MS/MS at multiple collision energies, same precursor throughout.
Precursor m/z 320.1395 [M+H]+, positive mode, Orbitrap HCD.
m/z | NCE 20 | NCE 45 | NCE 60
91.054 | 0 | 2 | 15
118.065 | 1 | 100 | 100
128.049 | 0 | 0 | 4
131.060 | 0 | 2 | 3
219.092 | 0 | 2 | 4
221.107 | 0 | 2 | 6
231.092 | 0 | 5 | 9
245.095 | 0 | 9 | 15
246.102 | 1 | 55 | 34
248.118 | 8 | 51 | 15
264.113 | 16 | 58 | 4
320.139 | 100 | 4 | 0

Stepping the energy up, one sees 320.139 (C19H18N3O2+) lose its lead to 118.065 (C8H8N+).
FORMULA: C19H17N3O2
SMILES: C(C)OC(=O)c1nc(N2CCc3ccccc32)c2ccccc2n1
